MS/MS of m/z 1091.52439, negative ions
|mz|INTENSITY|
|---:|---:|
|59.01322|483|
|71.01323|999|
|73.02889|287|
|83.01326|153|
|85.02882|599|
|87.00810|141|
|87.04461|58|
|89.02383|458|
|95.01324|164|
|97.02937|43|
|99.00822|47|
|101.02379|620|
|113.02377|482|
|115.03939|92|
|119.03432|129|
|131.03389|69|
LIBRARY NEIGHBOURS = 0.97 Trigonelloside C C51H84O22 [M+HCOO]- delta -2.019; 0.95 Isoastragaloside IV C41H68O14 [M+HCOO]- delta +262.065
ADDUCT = [M+HCOO]-
FORMULA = C51H82O22
CLASS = Steroids and steroid derivatives
NP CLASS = Terpenoids; Steroids
NAME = Pseudoprotogracillin
SMILES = CC1=C(CCC(C)COC2OC(CO)C(O)C(O)C2O)OC2CC3C4CC=C5CC(OC6OC(CO)C(O)C(OC7OC(CO)C(O)C(O)C7O)C6OC6OC(C)C(O)C(O)C6O)CCC5(C)C4CCC3(C)C12
REPORTED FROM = Dioscorea futschauensis
INSTRUMENT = Orbitrap ID-X
COLLISION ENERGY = stepped or merged NCE 15/20/60
